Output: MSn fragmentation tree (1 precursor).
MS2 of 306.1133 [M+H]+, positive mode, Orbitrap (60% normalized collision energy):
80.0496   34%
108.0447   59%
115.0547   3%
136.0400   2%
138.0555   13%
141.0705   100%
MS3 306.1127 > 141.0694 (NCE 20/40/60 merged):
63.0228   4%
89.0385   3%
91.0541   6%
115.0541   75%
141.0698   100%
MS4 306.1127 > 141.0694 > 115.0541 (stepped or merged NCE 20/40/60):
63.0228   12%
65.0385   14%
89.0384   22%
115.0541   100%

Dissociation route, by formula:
C19H16NO3+ -(C8H7NO3)-> C11H9+ -(C2H2)-> C9H7+
Q: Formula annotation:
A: C19H15NO3
Q: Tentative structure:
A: c1cc(NC(=O)Cc2ccc3ccccc3c2)cc2c1OCO2
